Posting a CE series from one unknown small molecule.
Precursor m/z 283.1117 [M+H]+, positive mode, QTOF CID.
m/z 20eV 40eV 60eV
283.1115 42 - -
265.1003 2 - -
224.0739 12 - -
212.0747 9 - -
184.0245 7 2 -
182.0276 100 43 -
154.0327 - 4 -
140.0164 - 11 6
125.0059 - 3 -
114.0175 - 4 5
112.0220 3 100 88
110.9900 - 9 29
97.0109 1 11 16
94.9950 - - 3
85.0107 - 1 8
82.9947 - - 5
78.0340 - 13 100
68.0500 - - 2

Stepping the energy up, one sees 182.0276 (C8H8NO2S+) lose its lead to 78.0340 (C5H4N+).
Chemical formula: C13H18N2O3S. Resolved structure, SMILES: CC(=O)NCc1ccc(C(=O)NC2CCCOC2)s1.
